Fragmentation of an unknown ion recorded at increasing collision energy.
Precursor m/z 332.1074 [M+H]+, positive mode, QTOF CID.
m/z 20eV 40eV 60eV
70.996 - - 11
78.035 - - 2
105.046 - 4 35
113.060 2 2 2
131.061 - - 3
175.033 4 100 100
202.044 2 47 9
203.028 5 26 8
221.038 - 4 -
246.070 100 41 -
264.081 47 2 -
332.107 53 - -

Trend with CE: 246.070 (C12H12N3OS+) dominant early, 175.033 (C9H7N2S+) dominant late.
FRAGMENTS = 264.081 C12H14N3O2S+; 246.070 C12H12N3OS+; 203.028 C10H7N2OS+; 202.044 C10H8N3S+; 175.033 C9H7N2S+
FORMULA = C16H17N3O3S
SMILES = O=C(Cc1csc(-c2ccccn2)n1)NCCOC(=O)C1CC1
